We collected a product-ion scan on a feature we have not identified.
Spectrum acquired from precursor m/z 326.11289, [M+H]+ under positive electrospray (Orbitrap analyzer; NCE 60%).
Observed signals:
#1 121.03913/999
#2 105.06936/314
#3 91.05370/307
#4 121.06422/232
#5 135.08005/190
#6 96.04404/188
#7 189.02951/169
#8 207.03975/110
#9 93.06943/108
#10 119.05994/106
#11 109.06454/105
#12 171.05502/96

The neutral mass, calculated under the [M+H]+ assumption, is 326.11289 - 1.0073 = 325.1056 Da.
Filtering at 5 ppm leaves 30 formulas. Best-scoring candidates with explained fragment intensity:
C17H15N3O4 -2.0 ppm, 100%
C10H15N9O2S -4.1 ppm, 100%
C12H18F3N3O2S -4.8 ppm, 97%
Tie-break: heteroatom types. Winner C17H15N3O4 (-2.0 ppm, RDBE 12); runner-up C10H15N9O2S needs more element kinds.
Diagnostic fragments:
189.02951 C9H5N2O3+, loss of C8H11NO
121.06422 C8H9O+, loss of C9H7N3O3
119.05994 C7H7N2+, loss of C10H9NO4
109.06454 C7H9O+, loss of C10H7N3O3
105.06936 C8H9+, loss of C9H7N3O4
93.06943 C7H9+, loss of C10H7N3O4
91.05370 C7H7+, loss of C10H9N3O4; benzyl/tropylium
The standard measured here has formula C17H15N3O4 and structure COc1ccccc1CNC(=O)c1c(O)nc2ccccn2c1=O.
